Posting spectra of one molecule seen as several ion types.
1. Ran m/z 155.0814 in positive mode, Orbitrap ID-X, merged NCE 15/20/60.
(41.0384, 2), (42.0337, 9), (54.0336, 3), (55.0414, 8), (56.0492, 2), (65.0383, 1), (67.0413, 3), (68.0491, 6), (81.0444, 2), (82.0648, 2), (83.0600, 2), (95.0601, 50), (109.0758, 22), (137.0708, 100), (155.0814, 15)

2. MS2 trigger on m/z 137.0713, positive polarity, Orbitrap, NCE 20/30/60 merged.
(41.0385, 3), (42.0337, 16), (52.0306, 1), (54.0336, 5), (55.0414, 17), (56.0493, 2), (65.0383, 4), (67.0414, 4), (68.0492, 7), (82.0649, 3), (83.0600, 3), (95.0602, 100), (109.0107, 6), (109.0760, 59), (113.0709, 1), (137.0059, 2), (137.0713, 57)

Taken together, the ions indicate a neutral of 154.0741 from 155.0814 as [M+H]+; 154.0746 from 137.0713 as [M+H-H2O]+.
Formula: C7H10N2O2
Fragments: from the [M+H]+ precursor, 137.0708 C7H9N2O+, 109.0758 C6H9N2+, 95.0601 C5H7N2+
Smiles: Cn1ccc(CCC(=O)O)n1
